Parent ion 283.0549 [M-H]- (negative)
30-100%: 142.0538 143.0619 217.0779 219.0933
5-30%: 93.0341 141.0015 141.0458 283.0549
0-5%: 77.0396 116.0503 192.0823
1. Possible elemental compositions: C15H12N2O2S (+0.8 ppm), C12H11ClF2N4 (-6.5 ppm), C10H18FO4PS (-9.0 ppm); 48 CHNOPSFCl formulas within 10 ppm
2. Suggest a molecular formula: C15H12N2O2S
3. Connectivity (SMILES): O=S(=O)(Nc1ccc2ncccc2c1)c1ccccc1
4. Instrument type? Bruker timsTOF Pro 2
5. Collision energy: 40 eV
6. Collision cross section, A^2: 163.2
